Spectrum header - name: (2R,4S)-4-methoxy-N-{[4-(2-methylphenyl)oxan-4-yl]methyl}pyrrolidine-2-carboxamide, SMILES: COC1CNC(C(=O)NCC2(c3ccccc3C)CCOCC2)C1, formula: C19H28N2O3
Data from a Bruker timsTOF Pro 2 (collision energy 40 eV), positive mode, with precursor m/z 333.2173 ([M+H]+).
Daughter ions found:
• ion 68.051: 21 = C4H6N+
• ion 97.066: 2 = C6H9O+
• ion 100.076: 100 = C5H10NO+
• ion 105.071: 19 = C8H9+
• ion 113.072: 2 = C5H9N2O+
• ion 128.063: 4 = C10H8+
• ion 129.070: 4 = C10H9+
• ion 143.087: 43 = C11H11+
• ion 145.102: 10 = C11H13+
• ion 156.094: 3 = C12H12+
• ion 159.118: 5 = C12H15+
• ion 171.118: 17 = C13H15+
Collision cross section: 182.3
